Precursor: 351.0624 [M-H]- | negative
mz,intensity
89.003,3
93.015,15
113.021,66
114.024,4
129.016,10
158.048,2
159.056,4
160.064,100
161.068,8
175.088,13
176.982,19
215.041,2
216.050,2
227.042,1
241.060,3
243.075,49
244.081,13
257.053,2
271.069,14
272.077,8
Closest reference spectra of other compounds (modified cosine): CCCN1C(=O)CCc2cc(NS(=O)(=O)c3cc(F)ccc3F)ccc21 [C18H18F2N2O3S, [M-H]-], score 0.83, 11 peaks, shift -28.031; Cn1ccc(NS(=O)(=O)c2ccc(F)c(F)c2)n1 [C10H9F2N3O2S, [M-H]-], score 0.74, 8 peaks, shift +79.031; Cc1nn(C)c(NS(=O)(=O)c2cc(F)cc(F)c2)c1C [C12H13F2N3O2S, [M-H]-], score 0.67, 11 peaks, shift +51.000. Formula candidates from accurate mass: C10H13F5N2O6 (+0.8 ppm), C16H14F2N2O3S (+1.0 ppm), C13H21ClN2O3S2 (+4.2 ppm), C18H12F4O3 (-7.3 ppm); 136 CHNOPSFCl formulas within 10 ppm. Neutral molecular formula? C16H14F2N2O3S. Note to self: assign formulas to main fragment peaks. 176.982 C6H3F2O2S-; 175.088 C10H11N2O-; 160.064 C9H8N2O-; 159.056 C9H7N2O-; 113.021 C6H3F2-; 93.015 C6H2F-. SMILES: CN1C(=O)CCc2cc(NS(=O)(=O)c3cc(F)cc(F)c3)ccc21. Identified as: 3,5-difluoro-N-(1-methyl-2-oxo-1,2,3,4-tetrahydroquinolin-6-yl)benzene-1-sulfonamide. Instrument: Bruker timsTOF Pro 2. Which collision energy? 60 eV. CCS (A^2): 178.0.
